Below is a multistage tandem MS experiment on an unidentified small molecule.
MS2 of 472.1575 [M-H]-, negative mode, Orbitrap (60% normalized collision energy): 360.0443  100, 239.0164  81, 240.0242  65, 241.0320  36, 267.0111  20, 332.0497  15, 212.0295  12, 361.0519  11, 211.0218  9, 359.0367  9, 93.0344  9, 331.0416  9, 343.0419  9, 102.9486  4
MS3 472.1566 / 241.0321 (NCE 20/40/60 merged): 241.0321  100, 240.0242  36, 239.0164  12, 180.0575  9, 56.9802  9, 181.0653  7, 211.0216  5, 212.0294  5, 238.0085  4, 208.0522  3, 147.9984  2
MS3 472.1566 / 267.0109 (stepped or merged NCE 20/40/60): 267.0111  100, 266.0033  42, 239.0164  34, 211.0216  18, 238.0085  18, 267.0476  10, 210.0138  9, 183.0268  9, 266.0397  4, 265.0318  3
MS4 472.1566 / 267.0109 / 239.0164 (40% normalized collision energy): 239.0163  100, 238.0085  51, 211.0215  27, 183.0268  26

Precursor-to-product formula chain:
C28H26NO4S-, minus C14H17NO2 gives C14H9O2S-
C28H26NO4S-, minus C13H19NO gives C15H7O3S-, minus CO gives C14H7O2S-
Which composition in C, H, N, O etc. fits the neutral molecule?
C28H27NO4S
Candidate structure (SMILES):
O=C(c1ccc(OCCN2CCCCC2)cc1)c1c(-c2ccc(O)cc2)sc2cc(O)ccc12
Assigned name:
raloxifene
